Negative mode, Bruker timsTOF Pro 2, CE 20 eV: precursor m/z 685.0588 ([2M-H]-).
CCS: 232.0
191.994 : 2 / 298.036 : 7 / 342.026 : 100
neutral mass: 343.0326
formula: C14H11F2NO5S
precursor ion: C28H21F4N2O10S2-
groups: carboxylic acid; methoxy; aniline nitrogen; sulfonamide; benzene ring; aryl fluoride
smiles: COc1ccc(S(=O)(=O)Nc2ccc(F)c(F)c2)cc1C(=O)O
